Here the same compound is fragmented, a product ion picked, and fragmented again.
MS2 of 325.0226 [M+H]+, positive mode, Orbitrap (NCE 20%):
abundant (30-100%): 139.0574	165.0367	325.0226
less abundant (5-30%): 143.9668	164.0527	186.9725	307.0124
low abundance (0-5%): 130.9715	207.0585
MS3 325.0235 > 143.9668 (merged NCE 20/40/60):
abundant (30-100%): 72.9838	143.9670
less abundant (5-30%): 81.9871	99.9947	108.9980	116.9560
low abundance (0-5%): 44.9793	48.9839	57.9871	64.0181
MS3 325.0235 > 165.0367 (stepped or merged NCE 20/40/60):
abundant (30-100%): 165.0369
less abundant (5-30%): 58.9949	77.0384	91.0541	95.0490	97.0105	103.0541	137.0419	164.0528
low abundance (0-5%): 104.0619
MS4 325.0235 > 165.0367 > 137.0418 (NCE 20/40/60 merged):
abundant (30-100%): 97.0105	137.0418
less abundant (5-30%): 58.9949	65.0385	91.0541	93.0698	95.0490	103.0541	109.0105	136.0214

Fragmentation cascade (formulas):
C14H14ClN2OS2+ -(C9H11NOS)-> C5H3ClNS+
C14H14ClN2OS2+ -(C5H5ClN2S)-> C9H9OS+ -(CO)-> C8H9S+
{"formula": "C14H13ClN2OS2", "smiles": "O=C(NN=Cc1ccc(Cl)s1)c1csc2c1CCCC2"}
